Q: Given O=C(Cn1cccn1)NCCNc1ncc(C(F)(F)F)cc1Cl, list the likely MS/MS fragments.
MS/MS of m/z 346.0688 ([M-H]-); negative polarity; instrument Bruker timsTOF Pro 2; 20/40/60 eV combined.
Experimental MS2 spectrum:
(112.0001 4); (124.0520 4) = C5H6N3O-; (139.0109 3) = C6HF2N2-; (159.0172 12) = C6H2F3N2-; (174.9875 4) = C6H2ClF2N2-; (194.9947 68) = C6H3ClF3N2-; (238.0369 100) = C8H8ClF3N3-; (346.0698 65) = C13H12ClF3N5O-
Ion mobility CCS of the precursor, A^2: 172.4
